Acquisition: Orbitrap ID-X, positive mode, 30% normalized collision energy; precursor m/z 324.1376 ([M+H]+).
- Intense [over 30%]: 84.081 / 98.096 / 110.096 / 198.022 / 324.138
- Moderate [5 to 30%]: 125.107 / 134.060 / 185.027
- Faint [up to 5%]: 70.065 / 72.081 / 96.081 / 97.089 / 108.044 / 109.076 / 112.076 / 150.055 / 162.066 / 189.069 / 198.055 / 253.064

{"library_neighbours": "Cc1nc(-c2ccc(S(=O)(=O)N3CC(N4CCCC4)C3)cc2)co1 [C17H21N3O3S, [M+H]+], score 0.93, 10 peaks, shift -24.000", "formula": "C15H21N3O3S", "smiles": "CC(=O)Nc1ccc(S(=O)(=O)N2CC(N3CCCC3)C2)cc1"}
